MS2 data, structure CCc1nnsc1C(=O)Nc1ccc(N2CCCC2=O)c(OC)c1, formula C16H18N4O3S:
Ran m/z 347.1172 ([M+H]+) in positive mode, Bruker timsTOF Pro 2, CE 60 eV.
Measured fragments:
mz | 247.0541 | 136.0635 | 213.0667 | 248.0710 | 215.0826 | 214.0776 | 201.0687 | 135.0557
I | 1.000 | 0.763 | 0.597 | 0.565 | 0.523 | 0.458 | 0.334 | 0.317
CCS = 189.4
